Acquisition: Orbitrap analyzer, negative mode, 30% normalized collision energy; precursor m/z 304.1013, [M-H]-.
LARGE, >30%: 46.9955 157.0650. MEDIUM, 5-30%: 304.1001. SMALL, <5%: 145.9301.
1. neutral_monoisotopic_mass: 305.1086
2. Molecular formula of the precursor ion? C16H18NO3S-
3. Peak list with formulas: 46.9955 CH3S-
4. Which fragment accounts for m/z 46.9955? CH3S-
5. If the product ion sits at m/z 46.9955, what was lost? C15H15NO3
6. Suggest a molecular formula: C16H19NO3S
7. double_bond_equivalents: 8
8. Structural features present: carboxylic acid; secondary amine; thioether; benzene ring; furan
9. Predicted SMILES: O=C(O)C(CCSC)NCc1ccc(-c2ccccc2)o1
